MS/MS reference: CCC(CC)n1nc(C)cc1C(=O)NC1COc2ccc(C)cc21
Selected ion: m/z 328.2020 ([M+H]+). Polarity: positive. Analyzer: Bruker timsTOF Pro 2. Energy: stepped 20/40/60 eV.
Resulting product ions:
mass | height
105.0705 | 14
109.0404 | 100
126.0670 | 40
133.0654 | 10
328.2027 | 2
CCS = 186.7
